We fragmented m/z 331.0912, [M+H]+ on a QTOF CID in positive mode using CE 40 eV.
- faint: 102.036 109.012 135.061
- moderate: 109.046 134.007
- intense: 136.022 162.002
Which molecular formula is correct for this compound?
C17H15FN2O2S
Tentative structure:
O=C(NC(CO)Cc1ccc(F)cc1)c1snc2ccccc12
